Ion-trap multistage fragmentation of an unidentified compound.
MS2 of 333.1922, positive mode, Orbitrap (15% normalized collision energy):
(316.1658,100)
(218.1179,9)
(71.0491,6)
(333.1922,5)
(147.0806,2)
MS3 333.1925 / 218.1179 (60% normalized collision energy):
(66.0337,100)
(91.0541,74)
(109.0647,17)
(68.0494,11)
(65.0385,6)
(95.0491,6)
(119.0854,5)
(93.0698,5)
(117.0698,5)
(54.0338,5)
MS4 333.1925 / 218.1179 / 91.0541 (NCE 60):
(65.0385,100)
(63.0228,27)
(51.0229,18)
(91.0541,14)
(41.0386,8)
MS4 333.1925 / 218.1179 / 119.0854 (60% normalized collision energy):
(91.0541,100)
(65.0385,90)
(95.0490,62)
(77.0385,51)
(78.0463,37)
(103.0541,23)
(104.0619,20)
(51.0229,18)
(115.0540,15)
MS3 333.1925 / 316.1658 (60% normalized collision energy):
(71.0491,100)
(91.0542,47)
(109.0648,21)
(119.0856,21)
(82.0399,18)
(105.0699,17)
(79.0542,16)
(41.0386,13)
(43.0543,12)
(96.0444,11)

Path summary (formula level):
C17H25N4O3+, minus H3N gives C17H22N3O3+
ADDUCT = [M+H]+
FORMULA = C17H24N4O3
SMILES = Cc1ccccc1OCC(O)Cn1cc(C(N)C2CCCO2)nn1
